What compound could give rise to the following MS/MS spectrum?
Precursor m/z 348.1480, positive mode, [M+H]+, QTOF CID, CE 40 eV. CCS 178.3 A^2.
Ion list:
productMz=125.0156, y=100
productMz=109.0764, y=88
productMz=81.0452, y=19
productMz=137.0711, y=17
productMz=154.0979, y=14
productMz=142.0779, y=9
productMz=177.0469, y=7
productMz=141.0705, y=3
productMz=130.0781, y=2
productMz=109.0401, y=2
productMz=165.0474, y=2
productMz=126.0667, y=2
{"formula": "C18H22ClN3O2", "smiles": "c1(CC(=O)NC2(Cc3ccc(Cl)cc3)CCOC2)cnn(CC)c1", "name": "N-{3-[(4-chlorophenyl)methyl]oxolan-3-yl}-2-(1-ethyl-1H-pyrazol-4-yl)acetamide"}
